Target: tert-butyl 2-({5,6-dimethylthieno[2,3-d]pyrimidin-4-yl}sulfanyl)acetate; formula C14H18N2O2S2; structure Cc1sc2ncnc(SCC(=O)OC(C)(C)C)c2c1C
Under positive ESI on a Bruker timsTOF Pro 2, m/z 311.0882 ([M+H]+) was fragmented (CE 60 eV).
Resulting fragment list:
m/z	INTENSITY	Ion
136.022	24
151.044	12
153.978	16
163.033	100	C8H7N2S+
169.000	19
177.048	17
178.056	15
195.005	35	C8H7N2S2+
CCS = 176.4
